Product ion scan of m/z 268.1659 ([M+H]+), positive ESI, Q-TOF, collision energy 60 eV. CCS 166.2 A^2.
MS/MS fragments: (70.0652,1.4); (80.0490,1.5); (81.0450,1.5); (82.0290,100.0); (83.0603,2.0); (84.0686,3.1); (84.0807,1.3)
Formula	C13H21N3O3
Smiles	COCCN1CCN(C(=O)c2c(C)noc2C)CC1
